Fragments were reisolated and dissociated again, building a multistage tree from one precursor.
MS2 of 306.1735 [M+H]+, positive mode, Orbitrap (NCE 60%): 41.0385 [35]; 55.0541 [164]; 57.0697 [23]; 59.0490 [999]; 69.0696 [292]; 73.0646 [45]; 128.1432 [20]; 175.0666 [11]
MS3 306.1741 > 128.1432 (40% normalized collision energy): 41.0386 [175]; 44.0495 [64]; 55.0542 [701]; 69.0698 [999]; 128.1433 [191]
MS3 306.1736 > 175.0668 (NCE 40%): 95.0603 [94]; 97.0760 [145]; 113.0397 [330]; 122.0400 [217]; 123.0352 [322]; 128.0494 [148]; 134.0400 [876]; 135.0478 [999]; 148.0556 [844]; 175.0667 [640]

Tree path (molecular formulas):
C14H28NO4S+ -(C6H10O4S)-> C8H18N+
C14H28NO4S+ -(C7H15O2)-> C7H13NO2S+
- Elemental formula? C14H27NO4S
- SMILES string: COC(=O)C(C)(C)CS(=O)(=O)N1CC(C)CCCC1C
